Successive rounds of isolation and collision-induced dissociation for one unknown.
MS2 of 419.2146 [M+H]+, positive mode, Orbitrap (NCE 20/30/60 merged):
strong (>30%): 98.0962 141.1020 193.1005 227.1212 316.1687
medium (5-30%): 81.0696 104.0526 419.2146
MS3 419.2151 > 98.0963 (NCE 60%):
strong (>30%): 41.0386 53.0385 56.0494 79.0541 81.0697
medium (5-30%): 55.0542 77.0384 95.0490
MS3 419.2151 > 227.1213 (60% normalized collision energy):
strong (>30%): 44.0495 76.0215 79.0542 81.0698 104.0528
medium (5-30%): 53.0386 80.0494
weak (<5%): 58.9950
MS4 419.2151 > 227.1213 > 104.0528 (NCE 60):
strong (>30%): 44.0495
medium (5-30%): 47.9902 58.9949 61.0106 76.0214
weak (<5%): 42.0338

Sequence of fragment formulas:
C18H35N4O3S2+ -(C12H23N3O3S2)-> C6H12N+
C18H35N4O3S2+ -(C7H16N2O2S)-> C11H19N2OS+ -(C7H9NO)-> C4H10NS+
formula: C18H34N4O3S2
smiles: CS(=O)(=O)NCC1CCCCN1C(=O)NCC1(N2CCSCC2)CCCC1
